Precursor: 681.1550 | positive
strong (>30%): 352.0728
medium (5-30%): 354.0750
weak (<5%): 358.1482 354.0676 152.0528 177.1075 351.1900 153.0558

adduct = [2M+Na]+
formula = C16H15N3O3S
precursor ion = C32H30N6NaO6S2+
fragments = 352.0728 C16H15N3NaO3S+
smiles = Cc1csc(C(NC(=O)c2cc(-c3ccco3)on2)C2CC2)n1
instrument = Bruker timsTOF Pro 2
collision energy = 40 eV
ccs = 261.0
